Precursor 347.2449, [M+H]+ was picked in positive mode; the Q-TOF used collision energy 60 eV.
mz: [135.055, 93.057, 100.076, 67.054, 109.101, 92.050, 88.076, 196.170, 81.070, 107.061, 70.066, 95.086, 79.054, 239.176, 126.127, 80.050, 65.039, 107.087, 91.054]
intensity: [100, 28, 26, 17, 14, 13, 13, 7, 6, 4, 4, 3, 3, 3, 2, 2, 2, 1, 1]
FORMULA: C19H30N4O2
DIAGNOSTIC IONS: 100.076 = methylene-morpholinium
SMILES: C1COCCN1CC1(CNC(=O)NCc2ccncc2)CCCCC1
